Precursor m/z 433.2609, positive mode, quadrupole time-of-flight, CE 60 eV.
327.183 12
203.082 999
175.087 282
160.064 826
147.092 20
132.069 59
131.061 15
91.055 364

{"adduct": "[M+H]+", "neutral_mass": "432.2525", "formula": "C26H32N4O2", "fragments": "203.082 C11H11N2O2+, 175.087 C10H11N2O+, 160.064 C9H8N2O+, 132.069 C8H8N2+, 91.055 C7H7+", "name": "7-{2-benzyl-2,8-diazaspiro[4.5]decane-8-carbonyl}-3,4-dimethyl-1,2,3,4-tetrahydroquinoxalin-2-one", "smiles": "C1CN(C(=O)c2ccc3c(c2)NC(=O)C(C)N3C)CCC12CCN(Cc1ccccc1)C2"}
